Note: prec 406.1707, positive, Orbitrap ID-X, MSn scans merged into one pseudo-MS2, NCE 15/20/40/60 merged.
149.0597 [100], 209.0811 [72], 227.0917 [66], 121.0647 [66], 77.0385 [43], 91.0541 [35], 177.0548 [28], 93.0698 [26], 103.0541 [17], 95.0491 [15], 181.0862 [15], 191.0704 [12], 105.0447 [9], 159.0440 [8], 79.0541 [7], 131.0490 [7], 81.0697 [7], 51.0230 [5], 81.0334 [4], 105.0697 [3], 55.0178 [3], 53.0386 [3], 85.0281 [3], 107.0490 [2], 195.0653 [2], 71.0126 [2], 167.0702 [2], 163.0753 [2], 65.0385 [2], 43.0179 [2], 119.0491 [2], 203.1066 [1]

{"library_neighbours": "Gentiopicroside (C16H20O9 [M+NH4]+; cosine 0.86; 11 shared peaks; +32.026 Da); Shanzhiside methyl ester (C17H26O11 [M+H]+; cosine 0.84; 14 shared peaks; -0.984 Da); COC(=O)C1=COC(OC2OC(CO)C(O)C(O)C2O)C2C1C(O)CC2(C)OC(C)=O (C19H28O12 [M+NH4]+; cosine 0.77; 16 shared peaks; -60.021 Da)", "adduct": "[M+NH4]+", "formula": "C17H24O10", "precursor_ion": "C17H28NO10+", "rdbe": "6", "np_class": "Terpenoids; Monoterpenoids; Iridoids monoterpenoids", "groups": "ester; alcohol; methoxy; glycoside", "smiles": "COC(=O)C1=COC(OC2OC(CO)C(O)C(O)C2O)C2C(CO)=CCC12", "name": "Geniposide", "main_family": "Rubiaceae"}
